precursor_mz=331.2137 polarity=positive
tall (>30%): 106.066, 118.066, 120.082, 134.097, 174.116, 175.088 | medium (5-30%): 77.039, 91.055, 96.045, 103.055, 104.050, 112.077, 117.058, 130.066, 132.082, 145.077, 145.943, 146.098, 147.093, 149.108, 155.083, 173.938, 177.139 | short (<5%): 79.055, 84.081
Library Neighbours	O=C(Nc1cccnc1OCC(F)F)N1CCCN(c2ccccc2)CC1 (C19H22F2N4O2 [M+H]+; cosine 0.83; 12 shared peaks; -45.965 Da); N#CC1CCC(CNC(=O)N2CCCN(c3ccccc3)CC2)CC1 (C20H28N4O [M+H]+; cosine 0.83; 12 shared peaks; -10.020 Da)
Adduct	[M+H]+
Neutral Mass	330.2056
Formula	C18H26N4O2
Smiles	CC1(CNC(=O)N2CCCN(c3ccccc3)CC2)CCC(=O)N1
Instrument	Bruker timsTOF Pro 2
Collision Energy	60 eV
Ccs	173.1
